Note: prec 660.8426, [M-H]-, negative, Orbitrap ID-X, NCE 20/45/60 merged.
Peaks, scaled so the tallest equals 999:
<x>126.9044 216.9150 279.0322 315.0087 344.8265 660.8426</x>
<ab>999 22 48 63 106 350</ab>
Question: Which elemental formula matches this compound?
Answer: C22H14Cl2I2N2O2
Question: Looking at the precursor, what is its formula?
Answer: C22H13Cl2I2N2O2-
Question: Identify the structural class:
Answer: Diphenylacetonitriles
Question: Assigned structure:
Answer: Cc1cc(C(C#N)c2ccc(Cl)cc2)c(Cl)cc1NC(=O)c1cc(I)cc(I)c1O
Question: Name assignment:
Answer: Closantel
